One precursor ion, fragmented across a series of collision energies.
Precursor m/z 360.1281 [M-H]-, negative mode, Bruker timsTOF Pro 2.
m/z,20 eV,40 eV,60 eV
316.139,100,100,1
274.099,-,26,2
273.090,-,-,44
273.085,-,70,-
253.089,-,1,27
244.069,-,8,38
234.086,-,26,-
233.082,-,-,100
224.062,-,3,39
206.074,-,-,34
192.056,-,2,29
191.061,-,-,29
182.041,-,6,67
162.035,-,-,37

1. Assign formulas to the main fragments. 316.139 C16H16F2N5-, 192.056 C12H6N3-
2. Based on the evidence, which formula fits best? C17H17F2N5O2
3. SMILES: CC(C)n1ncc2c(C(=O)O)cc(C=Cc3cn(C)nc3C(F)F)nc21
